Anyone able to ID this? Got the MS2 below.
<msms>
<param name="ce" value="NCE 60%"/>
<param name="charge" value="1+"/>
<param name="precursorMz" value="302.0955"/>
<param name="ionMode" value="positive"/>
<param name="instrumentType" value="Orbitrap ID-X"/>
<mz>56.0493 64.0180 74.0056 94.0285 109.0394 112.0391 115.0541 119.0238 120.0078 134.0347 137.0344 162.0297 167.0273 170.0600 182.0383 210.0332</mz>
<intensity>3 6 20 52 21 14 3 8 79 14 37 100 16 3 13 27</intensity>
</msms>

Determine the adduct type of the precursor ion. [M+H]+. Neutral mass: 301.0885. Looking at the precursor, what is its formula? C15H16N3O2S+. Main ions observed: 210.0332 C8H8N3O2S+, 167.0273 C7H7N2OS+, 162.0297 C7H4N3O2+. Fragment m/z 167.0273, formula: C7H7N2OS+. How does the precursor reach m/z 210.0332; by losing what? C7H8. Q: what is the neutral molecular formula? C15H15N3O2S. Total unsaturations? 10. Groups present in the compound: lactam; thioether; benzene ring; pyrimidine. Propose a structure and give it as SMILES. CSc1nc(=O)c2c([nH]1)NC(=O)CC2c1ccc(C)cc1.
